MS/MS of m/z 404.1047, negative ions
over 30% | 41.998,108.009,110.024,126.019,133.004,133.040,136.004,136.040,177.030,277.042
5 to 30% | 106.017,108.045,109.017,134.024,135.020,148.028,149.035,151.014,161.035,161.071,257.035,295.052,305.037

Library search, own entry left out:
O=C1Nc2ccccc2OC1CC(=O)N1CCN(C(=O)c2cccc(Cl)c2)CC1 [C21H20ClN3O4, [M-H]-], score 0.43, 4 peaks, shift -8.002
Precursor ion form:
[M-H]-
Proposed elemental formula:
C19H17F2N3O5
Key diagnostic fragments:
41.998 = cyanate
Likely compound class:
Pyridinecarboxylic acids and derivatives
Which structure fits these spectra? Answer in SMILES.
CC1COC2Cn3cc(C(=O)NCc4ccc(F)cc4F)c(=O)c(O)c3C(=O)N12
Compound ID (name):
Cabotegravir
Instrument:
Orbitrap ID-X
Collision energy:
NCE 60%
